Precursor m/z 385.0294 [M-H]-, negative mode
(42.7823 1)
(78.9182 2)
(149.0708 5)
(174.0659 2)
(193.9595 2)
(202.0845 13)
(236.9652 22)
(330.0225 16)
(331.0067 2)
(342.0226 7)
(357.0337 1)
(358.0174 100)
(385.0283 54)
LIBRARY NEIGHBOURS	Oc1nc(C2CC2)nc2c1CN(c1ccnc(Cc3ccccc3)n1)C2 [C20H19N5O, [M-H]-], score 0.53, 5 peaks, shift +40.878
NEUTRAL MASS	386.0378
FORMULA	C17H15BrN4O2
RDBE	12
GROUPS	ketone; benzene ring; pyrimidine; aryl bromide
SMILES	C1CCc2c(n(CC(=O)c3ccc(Br)cc3)c3ncnn3c2=O)C1
INSTRUMENT	Orbitrap ID-X
COLLISION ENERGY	NCE 20%
